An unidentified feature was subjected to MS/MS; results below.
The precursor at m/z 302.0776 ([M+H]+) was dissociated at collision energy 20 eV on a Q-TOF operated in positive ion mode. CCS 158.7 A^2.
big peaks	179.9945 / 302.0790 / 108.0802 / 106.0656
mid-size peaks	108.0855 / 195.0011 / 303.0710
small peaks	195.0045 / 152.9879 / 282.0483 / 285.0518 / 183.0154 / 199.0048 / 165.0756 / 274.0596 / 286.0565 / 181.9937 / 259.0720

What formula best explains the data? C15H15N3S2
Predicted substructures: secondary amine; pyridine; thiophene; thiazole
Chemical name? [(6-methylpyridin-3-yl)methyl]({[2-(thiophen-2-yl)-1,3-thiazol-4-yl]methyl})amine
Structure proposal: Cc1ccc(CNCc2csc(-c3cccs3)n2)cn1
